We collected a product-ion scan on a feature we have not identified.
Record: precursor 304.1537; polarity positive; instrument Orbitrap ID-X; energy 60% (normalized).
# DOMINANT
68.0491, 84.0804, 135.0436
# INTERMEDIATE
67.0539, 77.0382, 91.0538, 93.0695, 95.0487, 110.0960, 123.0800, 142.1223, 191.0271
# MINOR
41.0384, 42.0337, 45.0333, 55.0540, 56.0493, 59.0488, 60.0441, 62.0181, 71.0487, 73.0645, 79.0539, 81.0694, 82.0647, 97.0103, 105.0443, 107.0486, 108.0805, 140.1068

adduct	[M+H]+
neutral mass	303.1471
precursor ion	C17H22NO4+
fragments	135.0436 C8H7O2+, 84.0804 C5H10N+, 68.0491 C4H6N+
diagnostic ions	135.0436 = methylenedioxybenzyl or methoxybenzoyl; 91.0538 = benzyl/tropylium; 84.0804 = tetrahydropyridinium (piperidine type); 77.0382 = phenyl
formula	C17H21NO4
rdbe	8
groups	amide, methoxy, benzene ring, piperidine, pyrrolidine
smiles	COC1CC2CCC(C1)N2C(=O)Cc1ccc2c(c1)OCO2
